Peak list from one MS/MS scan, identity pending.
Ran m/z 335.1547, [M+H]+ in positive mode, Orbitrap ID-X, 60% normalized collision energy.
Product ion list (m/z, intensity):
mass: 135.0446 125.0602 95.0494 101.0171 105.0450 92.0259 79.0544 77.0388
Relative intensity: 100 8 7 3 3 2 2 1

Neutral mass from [M+H]+: 335.1547 - 1.0073 = 334.1474 Da.
5 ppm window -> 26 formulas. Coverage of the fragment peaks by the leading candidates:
C13H23FN4O3S -0.2 ppm, 100%
C14H27N2O3PS -1.7 ppm, 100%
C16H22N4O2S +3.2 ppm, 100%
C14H24FN2O4P +4.9 ppm, 100%
Candidate C16H22N4O2S preferred (+3.2 ppm, RDBE 8); candidates such as C13H23FN4O3S achieve the same coverage only with more heteroatom kinds.
Key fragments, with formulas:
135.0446 C8H7O2+, loss of C8H16N4S; methylenedioxybenzyl or methoxybenzoyl
105.0450 C6H5N2+, loss of C10H18N2O2S
95.0494 C6H7O+, loss of C10H16N4OS
Structural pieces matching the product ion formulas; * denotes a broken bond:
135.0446 *C(=O)c1ccc(OC)cc1
95.0494 *Oc1ccc(*)cc1
Candidate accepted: CCCCn1c(CNC(=O)c2ccc(OC)cc2)nnc1SC, C16H22N4O2S.
